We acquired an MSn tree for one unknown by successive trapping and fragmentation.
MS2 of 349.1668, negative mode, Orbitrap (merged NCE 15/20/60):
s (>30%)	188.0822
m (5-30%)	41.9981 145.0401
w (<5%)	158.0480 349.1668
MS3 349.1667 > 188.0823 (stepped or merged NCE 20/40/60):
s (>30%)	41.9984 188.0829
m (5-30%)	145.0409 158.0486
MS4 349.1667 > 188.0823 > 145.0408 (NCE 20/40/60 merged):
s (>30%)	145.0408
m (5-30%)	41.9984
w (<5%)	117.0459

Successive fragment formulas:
C20H21N4O2- -(C10H11NO)-> C10H10N3O- -(C2H5N)-> C8H5N2O-
1. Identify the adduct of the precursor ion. [M-H]-
2. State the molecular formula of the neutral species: C20H22N4O2
3. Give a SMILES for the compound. Cc1cccc(CCNC(=O)N(C)Cc2nc3ccccc3c(=O)[nH]2)c1
